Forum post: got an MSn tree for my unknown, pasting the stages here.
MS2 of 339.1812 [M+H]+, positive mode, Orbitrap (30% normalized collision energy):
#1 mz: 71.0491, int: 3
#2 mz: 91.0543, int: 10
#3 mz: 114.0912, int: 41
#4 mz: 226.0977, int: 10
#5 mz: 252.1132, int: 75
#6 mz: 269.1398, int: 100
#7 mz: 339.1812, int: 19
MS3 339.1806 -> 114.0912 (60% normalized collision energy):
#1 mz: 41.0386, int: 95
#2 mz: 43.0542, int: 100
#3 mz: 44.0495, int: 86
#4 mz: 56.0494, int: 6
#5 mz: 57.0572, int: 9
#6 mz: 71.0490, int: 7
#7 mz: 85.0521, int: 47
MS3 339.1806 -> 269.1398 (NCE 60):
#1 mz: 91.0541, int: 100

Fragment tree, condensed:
C19H23N4O2+ -(C13H11N3O)-> C6H12NO+
C19H23N4O2+ -(C4H6O)-> C15H17N4O+
Give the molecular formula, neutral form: C19H22N4O2
2D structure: CCCC(=O)NCCn1c(=O)n(Cc2ccccc2)c2cccnc21
Known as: N-(2-{1-BENZYL-2-OXO-1H,2H,3H-IMIDAZO[4,5-B]PYRIDIN-3-YL}ETHYL)BUTANAMIDE
